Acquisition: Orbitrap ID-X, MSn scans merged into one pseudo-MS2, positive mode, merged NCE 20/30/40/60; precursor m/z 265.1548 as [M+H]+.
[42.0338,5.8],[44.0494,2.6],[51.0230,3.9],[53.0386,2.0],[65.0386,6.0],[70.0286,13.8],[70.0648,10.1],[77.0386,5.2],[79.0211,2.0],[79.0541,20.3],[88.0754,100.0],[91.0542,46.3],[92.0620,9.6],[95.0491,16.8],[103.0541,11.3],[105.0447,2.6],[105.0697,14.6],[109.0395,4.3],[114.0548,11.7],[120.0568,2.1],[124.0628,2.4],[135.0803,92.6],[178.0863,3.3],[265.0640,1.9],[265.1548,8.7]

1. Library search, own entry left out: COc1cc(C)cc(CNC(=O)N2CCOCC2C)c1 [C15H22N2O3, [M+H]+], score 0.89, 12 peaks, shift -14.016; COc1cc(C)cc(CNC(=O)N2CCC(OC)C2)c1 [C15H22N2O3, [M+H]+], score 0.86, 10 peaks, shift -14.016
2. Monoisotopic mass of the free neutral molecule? 264.1474
3. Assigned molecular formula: C14H20N2O3
4. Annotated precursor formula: C14H21N2O3+
5. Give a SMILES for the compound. N1(C(=O)NCc2cc(C)cc(OC)c2)CCOCC1
